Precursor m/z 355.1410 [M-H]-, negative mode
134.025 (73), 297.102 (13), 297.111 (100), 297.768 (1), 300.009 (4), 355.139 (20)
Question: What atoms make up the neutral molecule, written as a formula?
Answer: C18H20N4O4
Question: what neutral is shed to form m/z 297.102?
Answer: C3H6O
Question: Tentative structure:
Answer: NC(=O)COc1ccc(NC(=O)c2cncc(N3CCOCC3)c2)cc1
Question: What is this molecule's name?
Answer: N-[4-(carbamoylmethoxy)phenyl]-5-(morpholin-4-yl)pyridine-3-carboxamide
Question: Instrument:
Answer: Bruker timsTOF Pro 2
Question: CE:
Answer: 20/40/60 eV combined
Question: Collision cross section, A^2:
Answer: 217.0
